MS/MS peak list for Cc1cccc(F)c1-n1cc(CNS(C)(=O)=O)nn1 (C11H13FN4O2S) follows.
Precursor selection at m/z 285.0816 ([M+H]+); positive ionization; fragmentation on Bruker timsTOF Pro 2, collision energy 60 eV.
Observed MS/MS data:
dominant (>30%) at m/z 115.055; 141.058; 89.039.
intermediate (5-30%) at m/z 116.052; 109.046; 133.046; 140.050; 83.030.
